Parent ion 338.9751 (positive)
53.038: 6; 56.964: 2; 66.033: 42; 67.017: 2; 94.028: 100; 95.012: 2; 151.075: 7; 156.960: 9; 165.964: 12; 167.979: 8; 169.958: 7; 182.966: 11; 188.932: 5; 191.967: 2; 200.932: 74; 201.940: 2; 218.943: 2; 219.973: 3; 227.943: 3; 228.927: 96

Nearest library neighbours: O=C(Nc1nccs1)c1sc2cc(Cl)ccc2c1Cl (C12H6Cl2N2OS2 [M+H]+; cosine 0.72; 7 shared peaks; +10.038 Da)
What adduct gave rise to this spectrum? [M+H]+
Which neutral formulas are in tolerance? C12HClF6N2O (-1.0 ppm), C14H8Cl2N2O2S (-1.6 ppm), C10H11O7PS2 (-1.7 ppm), C10H6ClF2N2O5P (+2.2 ppm), C12H2Cl2F2N6 (-2.3 ppm); 48 CHNOPSFCl formulas within 5 ppm
Predicted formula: C14H8Cl2N2O2S
Annotate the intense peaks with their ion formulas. 228.927 C9H3Cl2OS+, 227.943 C9H4Cl2NS+, 200.932 C8H3Cl2S+, 167.979 C8H5ClS+, 165.964 C8H3ClS+, 94.028 C5H4NO+, 66.033 C4H4N+
Compound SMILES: O=C(NN=Cc1ccoc1)c1sc2cccc(Cl)c2c1Cl
Which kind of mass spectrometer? Orbitrap ID-X
Which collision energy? NCE 60
